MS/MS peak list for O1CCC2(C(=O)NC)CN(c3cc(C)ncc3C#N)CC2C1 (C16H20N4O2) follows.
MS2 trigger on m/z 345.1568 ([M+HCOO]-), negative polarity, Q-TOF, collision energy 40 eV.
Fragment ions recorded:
> 30 %: m/z 126.092,132.057,212.120
5–30 %: m/z 97.066,154.086,224.119,242.129,299.150
≤ 5 %: m/z 117.046,136.078,139.066,185.109,199.111,210.102
